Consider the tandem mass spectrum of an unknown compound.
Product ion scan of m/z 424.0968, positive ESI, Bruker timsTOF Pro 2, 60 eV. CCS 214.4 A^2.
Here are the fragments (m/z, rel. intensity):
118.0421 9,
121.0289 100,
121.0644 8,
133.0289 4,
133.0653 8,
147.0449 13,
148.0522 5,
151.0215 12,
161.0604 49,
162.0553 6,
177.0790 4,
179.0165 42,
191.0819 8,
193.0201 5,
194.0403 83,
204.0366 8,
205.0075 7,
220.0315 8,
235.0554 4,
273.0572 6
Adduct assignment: [M+H]+. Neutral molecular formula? C21H17N3O5S. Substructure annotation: methoxy; benzene ring; thiazole. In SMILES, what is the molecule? COc1ccc(C=c2sc3nc(C4COc5ccccc5O4)nn3c2=O)c(OC)c1.
